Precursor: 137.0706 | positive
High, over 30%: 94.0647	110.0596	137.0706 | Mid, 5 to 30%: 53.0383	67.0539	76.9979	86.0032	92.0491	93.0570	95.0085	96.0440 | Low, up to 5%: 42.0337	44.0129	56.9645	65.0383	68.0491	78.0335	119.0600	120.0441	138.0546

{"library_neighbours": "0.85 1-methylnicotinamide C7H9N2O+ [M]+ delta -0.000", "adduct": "[M+H]+", "candidate_formulas": "C7H8N2O (-2.5 ppm)", "formula": "C7H8N2O", "instrument": "Orbitrap ID-X", "collision_energy": "NCE 45%"}
